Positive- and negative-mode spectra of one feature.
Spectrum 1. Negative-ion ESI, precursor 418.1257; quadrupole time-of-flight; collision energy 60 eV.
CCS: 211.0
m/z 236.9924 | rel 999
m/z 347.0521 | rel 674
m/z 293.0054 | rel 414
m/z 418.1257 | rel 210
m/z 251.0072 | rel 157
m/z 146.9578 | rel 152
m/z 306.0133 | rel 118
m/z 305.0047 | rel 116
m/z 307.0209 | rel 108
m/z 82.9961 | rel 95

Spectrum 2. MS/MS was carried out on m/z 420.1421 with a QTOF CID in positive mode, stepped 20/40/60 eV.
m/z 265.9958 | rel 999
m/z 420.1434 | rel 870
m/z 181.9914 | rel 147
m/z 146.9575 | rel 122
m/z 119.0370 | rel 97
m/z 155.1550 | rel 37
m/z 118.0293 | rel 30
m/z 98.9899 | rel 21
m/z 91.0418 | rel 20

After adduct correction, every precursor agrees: 419.1330 from 418.1257 as [M-H]-, 419.1348 from 420.1421 as [M+H]+.
Question: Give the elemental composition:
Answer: C20H25N3O3S2
Question: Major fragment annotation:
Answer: from the [M-H]- precursor, 347.0521 C16H15N2O3S2-; 305.0047 C13H9N2O3S2-; 293.0054 C12H9N2O3S2-; 236.9924 C10H7NO2S2-; 146.9578 C4H3O2S2-
Question: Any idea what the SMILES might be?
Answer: N(c1ccc(C(=O)N2CCC(N3CCCC3)CC2)cc1)S(=O)(=O)c1cccs1
